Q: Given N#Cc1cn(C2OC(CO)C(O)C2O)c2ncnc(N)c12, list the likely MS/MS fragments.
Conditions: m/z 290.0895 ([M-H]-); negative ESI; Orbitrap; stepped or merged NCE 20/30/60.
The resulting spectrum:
(158.047,100) <C7H4N5->
(290.089,44) <C12H12N5O4->
(116.025,25) <C6H2N3->
(131.036,10) <C6H3N4->
